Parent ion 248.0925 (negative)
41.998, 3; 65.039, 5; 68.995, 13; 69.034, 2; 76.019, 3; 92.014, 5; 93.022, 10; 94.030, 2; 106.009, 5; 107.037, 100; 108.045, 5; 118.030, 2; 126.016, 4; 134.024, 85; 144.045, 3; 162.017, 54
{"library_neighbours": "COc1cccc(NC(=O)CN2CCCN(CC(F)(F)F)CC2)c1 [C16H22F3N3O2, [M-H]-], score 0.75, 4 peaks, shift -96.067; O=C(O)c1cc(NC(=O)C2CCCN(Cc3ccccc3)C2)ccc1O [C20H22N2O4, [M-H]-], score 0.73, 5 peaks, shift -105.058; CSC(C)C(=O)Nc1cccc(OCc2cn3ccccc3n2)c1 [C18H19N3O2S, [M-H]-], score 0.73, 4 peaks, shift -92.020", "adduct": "[M-H]-", "formula": "C13H15NO4", "fragments": "144.045 C9H6NO-; 134.024 C7H4NO2-; 108.045 C6H6NO-; 107.037 C6H5NO-; 93.022 C5H3NO-; 76.019 C5H2N-; 65.039 C5H5-", "smiles": "C(=O)(O)C1CCC(=O)N(c2ccccc2OC)C1", "instrument": "Orbitrap ID-X", "collision_energy": "60% (normalized)"}
